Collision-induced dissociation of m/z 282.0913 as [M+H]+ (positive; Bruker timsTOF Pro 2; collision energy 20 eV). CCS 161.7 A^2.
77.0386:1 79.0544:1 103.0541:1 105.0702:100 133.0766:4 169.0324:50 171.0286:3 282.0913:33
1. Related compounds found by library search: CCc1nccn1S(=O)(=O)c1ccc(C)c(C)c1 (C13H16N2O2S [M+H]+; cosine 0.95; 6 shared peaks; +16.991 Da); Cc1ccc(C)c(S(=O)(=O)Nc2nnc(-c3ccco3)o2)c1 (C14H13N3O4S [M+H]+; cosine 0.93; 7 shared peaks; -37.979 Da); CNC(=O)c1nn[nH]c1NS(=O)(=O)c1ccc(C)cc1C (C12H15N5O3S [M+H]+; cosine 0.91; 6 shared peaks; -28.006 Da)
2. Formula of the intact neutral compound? C12H15N3O3S
3. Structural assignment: CCc1nnc(NS(=O)(=O)c2ccc(C)cc2C)o1
